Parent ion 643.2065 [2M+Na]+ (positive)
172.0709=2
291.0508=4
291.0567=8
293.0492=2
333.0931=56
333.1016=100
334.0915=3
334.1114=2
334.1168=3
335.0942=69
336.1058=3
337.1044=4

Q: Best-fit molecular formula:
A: C15H19ClN2O3
Q: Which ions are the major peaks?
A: 291.0508 C12H13ClN2NaO3+
Q: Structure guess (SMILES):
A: CC(C)Oc1ccc(NC(=O)CN2CCCC2=O)c(Cl)c1
Q: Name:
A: N-[2-chloro-4-(propan-2-yloxy)phenyl]-2-(2-oxopyrrolidin-1-yl)acetamide
Q: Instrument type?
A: Bruker timsTOF Pro 2
Q: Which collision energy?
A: 60 eV
Q: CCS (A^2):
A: 250.9
